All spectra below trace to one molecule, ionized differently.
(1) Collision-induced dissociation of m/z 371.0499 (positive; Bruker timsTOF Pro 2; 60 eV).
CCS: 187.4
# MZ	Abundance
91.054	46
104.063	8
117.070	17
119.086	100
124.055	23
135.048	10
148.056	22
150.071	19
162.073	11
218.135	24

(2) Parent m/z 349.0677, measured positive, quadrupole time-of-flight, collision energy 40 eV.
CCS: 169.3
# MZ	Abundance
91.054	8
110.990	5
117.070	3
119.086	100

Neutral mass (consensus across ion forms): 348.0607 from 371.0499 as [M+Na]+; 348.0604 from 349.0677 as [M+H]+
What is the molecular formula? C16H16N2O3S2. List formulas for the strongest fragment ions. from the [M+H]+ precursor, 119.086 C9H11+; 91.054 C7H7+. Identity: 3-{[(3,5-dimethylphenyl)methanesulfonyl]methyl}-5-(thiophen-3-yl)-1,2,4-oxadiazole. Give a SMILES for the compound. c1c(C)cc(C)cc1CS(=O)(=O)Cc1noc(-c2ccsc2)n1.
